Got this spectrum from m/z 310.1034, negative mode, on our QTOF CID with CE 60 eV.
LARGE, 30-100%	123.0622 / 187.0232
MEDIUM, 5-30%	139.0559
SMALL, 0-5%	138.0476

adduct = [M-H]-
formula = C14H18FN3O2S
smiles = CCc1nn(C)cc1NS(=O)(=O)c1cc(C)c(F)c(C)c1
